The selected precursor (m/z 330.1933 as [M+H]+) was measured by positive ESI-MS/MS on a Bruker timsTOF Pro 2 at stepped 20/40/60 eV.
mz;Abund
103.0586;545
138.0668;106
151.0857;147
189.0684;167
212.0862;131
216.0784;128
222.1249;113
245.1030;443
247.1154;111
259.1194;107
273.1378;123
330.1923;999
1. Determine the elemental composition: C17H23N5O2
2. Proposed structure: COc1ccc(Nc2cc(N3CCN(C)CC3)ncn2)c(OC)c1
